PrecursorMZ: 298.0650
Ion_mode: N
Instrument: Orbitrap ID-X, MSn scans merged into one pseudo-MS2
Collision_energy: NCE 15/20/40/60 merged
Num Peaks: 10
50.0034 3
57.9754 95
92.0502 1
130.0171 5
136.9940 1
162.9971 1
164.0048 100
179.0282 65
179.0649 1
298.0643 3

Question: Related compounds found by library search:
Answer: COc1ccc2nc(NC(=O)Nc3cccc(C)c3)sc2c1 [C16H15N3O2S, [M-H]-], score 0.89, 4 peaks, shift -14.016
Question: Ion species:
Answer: [M-H]-
Question: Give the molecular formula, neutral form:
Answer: C15H13N3O2S
Question: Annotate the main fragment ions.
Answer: 179.0282 C8H7N2OS-, 164.0048 C7H4N2OS-
Question: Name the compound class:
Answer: Benzene and substituted derivatives / N-phenylureas
Question: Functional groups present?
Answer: methoxy; urea; benzene ring; thiazole
Question: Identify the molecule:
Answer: Frentizole
Question: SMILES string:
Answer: COc1ccc2nc(NC(=O)Nc3ccccc3)sc2c1
